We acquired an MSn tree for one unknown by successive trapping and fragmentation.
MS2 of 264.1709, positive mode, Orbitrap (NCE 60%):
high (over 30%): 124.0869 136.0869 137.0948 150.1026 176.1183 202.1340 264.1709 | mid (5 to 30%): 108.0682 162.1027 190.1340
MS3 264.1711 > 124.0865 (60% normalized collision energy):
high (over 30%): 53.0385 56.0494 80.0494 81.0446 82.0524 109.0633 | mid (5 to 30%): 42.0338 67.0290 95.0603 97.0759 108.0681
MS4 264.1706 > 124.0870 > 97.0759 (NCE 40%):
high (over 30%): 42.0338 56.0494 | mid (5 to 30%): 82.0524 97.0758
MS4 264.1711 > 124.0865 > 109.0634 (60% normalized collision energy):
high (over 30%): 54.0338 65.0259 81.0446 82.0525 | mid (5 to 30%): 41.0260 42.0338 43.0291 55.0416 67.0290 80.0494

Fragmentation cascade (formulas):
C14H22N3O2+ -(C8H12O2)-> C6H10N3+ -(CHN)-> C5H9N2+
C14H22N3O2+ -(C8H12O2)-> C6H10N3+ -(CH3)-> C5H7N3+
What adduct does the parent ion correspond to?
[M+H]+
Deduce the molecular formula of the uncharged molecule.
C14H21N3O2
Translate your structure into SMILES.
CCc1cc(N2CCCC(CCC(=O)O)C2)ncn1
